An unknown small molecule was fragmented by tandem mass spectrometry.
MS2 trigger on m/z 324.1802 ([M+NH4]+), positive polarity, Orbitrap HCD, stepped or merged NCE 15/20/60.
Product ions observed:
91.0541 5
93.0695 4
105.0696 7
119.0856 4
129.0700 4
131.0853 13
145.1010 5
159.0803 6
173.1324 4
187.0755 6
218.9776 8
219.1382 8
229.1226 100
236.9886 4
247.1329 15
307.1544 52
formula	C17H22O5
np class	Terpenoids > Sesquiterpenoids
smiles	C=C1CCC(OC(C)=O)C2(C)CC3(O)OC(=O)C(C)=C3CC12
name	(9a-hydroxy-3,8a-dimethyl-5-methylidene-2-oxo-4,4a,6,7,8,9-hexahydrobenzo[f][1]benzofuran-8-yl) acetate
main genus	Smyrnium
